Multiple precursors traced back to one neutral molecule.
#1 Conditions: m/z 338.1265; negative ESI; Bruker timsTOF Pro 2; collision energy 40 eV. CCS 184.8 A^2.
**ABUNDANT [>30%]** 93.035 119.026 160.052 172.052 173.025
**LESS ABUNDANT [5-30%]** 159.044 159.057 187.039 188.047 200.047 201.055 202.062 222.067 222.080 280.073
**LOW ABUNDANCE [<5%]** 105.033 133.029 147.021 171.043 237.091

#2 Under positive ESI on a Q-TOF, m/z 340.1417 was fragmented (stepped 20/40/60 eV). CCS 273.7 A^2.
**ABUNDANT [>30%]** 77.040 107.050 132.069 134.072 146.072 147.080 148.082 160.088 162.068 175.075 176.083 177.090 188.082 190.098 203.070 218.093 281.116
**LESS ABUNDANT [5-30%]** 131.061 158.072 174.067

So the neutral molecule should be 339.1338 from 338.1265 as [M-H]-, 339.1344 from 340.1417 as [M+H]+.
Identify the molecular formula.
C17H17N5O3
Note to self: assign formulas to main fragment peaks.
from the [M-H]- precursor, 172.052 C9H6N3O-, 160.052 C8H6N3O-, 133.029 C8H5O2-, 93.035 C6H5O-
Translate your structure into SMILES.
COc1ccc(NC(=O)COc2ccccc2)cc1-n1nnnc1C
Q: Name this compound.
N-[4-methoxy-3-(5-methyl-1H-1,2,3,4-tetrazol-1-yl)phenyl]-2-phenoxyacetamide
